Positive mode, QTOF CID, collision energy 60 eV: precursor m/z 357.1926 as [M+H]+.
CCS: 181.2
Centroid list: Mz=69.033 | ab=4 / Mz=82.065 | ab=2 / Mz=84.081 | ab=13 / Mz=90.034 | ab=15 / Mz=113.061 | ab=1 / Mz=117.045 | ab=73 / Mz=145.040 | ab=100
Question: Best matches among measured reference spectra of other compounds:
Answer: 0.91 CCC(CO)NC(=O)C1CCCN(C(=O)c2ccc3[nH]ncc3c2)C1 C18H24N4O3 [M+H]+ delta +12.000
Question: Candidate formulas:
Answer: C19H24N4O3 (+1.4 ppm), C13H29ClN4O5 (+7.5 ppm), C16H28N4O3S (-8.1 ppm), C11H25FN6O6 (+9.4 ppm); 52 CHNOPSFCl formulas within 10 ppm
Question: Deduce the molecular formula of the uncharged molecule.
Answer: C19H24N4O3
Question: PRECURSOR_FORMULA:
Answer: C19H25N4O3+
Question: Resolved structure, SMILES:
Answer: CC1(NC(=O)CC2CCOC2)CCN(C(=O)c2cc3cccnc3[nH]2)C1
Question: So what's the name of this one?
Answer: N-(3-methyl-1-{1H-pyrrolo[2,3-b]pyridine-2-carbonyl}pyrrolidin-3-yl)-2-(oxolan-3-yl)acetamide
